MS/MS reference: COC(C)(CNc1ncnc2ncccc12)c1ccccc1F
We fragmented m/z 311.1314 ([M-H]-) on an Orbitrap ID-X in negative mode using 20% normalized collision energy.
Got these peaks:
130.0658|100.0% [C9H8N-],
258.0908|6.7% [C16H10N4-],
259.0989|88.1% [C16H11N4-],
311.1299|29.8% [C17H16FN4O-]
